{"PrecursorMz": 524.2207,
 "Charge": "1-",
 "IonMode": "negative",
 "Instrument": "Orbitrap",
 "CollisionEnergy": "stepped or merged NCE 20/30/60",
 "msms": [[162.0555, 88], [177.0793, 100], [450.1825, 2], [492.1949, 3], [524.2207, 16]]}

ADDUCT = [M-H]-
PRECURSOR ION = C31H30N3O5-
FORMULA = C31H31N3O5
RDBE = 18
SMILES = c1ccc2c(c1)C(=O)N(Cc1ccco1)C(c1ccc(OC)c(COc3c(C)cc(NC(C)=O)cc3C)c1)N2
